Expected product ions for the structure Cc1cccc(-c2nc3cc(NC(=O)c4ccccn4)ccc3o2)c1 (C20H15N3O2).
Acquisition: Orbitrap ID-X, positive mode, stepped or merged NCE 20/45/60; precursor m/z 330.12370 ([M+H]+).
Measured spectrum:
80.04896	0.37 C5H6N+,
96.04388	0.02,
105.06940	0.03,
134.02312	0.06,
251.08129	0.77 C15H11N2O2+,
330.12338	1.00 C20H16N3O2+
